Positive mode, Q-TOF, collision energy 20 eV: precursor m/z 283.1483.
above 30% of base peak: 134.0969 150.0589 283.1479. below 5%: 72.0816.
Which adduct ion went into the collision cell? [M+H]+. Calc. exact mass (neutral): 282.1402. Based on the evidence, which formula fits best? C14H22N2O2S. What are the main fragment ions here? 150.0589 C5H12NO2S+, 134.0969 C9H12N+. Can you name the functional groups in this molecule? tertiary amine; sulfonamide; benzene ring. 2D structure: CC(C)(CNS(C)(=O)=O)N1CCc2ccccc2C1.
